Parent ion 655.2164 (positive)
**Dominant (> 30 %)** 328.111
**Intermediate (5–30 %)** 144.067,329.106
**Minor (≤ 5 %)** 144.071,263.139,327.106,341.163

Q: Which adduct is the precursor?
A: [2M+H]+
Q: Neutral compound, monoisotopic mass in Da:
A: 327.1041
Q: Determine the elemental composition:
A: C17H17N3O2S
Q: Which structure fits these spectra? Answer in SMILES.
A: S(=O)(=O)(Nc1ccc2ncccc2c1)c1cccc(N(C)C)c1
Q: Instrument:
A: Bruker timsTOF Pro 2
Q: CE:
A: 20/40/60 eV combined
Q: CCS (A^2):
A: 264.6
